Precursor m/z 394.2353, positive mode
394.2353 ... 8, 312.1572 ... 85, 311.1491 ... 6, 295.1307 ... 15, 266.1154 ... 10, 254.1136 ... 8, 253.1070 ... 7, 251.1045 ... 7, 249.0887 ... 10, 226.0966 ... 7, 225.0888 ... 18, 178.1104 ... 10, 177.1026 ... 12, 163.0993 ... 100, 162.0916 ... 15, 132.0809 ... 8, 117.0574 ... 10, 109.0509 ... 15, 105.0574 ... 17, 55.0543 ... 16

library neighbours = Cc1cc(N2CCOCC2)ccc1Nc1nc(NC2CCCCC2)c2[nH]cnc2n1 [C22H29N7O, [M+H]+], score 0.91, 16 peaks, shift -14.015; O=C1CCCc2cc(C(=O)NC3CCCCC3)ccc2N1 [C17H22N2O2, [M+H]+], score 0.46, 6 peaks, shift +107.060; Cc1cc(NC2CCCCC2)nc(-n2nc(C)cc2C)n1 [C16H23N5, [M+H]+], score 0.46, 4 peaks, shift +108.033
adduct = [M+H]+
candidate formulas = C21H27N7O (+0.8 ppm), C13H31N9O3S (+2.5 ppm), C20H37ClFNOS (+3.0 ppm), C17H35N3O5S (-4.4 ppm); 23 CHNOPSFCl formulas within 5 ppm
formula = C21H27N7O
precursor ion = C21H28N7O+
fragments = 312.1572 C15H18N7O+; 295.1307 C15H15N6O+; 225.0888 C11H9N6+; 177.1026 C10H13N2O+; 163.0993 C10H13NO+; 162.0916 C10H12NO+; 105.0574 C7H7N+; 55.0543 C4H7+
name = Reversine
smiles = c1nc2nc(Nc3ccc(N4CCOCC4)cc3)nc(NC3CCCCC3)c2[nH]1
instrument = Orbitrap ID-X
collision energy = NCE 60
